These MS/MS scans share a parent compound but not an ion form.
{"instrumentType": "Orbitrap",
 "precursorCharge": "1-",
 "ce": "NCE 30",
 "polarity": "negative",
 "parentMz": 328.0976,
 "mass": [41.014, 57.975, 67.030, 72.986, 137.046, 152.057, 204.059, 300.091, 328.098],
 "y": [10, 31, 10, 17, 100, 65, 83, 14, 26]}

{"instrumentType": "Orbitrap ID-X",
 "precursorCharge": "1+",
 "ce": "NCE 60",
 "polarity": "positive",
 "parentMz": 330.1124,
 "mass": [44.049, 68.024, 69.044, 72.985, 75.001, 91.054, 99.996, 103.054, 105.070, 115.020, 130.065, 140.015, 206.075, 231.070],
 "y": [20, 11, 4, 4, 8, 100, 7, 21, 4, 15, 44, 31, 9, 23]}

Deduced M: 329.1049 from 328.0976 as [M-H]-; 329.1051 from 330.1124 as [M+H]+.
Molecular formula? C14H15N7OS. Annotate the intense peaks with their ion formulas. from the [M+H]+ precursor, 115.020 C3H5N3S+; 103.054 C8H7+; 91.054 C7H7+; 68.024 C2H2N3+; 44.049 C2H6N+. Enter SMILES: CC(C(=O)Nc1nnc(CCc2ccccc2)s1)n1cnnn1.
